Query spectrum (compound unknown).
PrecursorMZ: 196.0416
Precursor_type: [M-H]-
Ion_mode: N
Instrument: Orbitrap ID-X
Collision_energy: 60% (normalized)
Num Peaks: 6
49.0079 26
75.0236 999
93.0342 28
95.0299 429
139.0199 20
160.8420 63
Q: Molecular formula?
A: C9H8FNO3
Q: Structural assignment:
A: O=C(O)CNC(=O)c1cccc(F)c1
Q: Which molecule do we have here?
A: (3-Fluoro-benzoylamino)-acetic acid
